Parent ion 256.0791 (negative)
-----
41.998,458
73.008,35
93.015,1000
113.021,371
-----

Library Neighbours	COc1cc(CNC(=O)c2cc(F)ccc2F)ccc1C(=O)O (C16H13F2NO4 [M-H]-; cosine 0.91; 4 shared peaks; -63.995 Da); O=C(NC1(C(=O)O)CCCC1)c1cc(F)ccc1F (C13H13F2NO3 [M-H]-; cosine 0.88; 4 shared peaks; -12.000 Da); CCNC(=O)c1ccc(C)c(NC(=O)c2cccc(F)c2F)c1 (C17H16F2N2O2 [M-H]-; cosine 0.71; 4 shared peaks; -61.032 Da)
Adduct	[M-H]-
Candidate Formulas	C12H13F2NO3 (+0.1 ppm), C9H18Cl2FN3 (+0.8 ppm), C7H19N3O3S2 (-1.6 ppm), C15H15NOS (-4.1 ppm), C9H20ClNO3S (+4.4 ppm); 11 CHNOPSFCl formulas within 5 ppm
Formula	C12H13F2NO3
Fragments	113.021 C6H3F2-, 93.015 C6H2F-, 41.998 CNO-
Diagnostic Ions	41.998 = cyanate
Groups	carboxylic acid, amide, benzene ring, aryl fluoride
Smiles	O=C(O)CCCCNC(=O)c1cc(F)ccc1F
Instrument	Orbitrap ID-X
Collision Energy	NCE 60%
